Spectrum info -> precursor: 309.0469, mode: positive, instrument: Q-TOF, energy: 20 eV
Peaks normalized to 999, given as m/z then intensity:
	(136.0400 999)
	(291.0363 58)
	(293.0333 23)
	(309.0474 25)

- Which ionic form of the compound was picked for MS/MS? [M+H]+
- Formulas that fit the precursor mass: C14H13ClN2O2S (+3.2 ppm), C11H17Cl2F3S (+5.2 ppm), C9H7F3N4O5 (+9.0 ppm); 88 CHNOPSFCl formulas within 10 ppm
- Best-fit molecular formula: C14H13ClN2O2S
- Elemental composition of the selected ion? C14H14ClN2O2S+
- Note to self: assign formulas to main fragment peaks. 291.0363 C14H12ClN2OS+, 136.0400 C7H6NO2+
- Groups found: amide, thioether, benzene ring, pyridine, aryl chloride
- Report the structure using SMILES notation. CSc1ccc(NC(=O)c2ccc(C)[nH]c2=O)cc1Cl
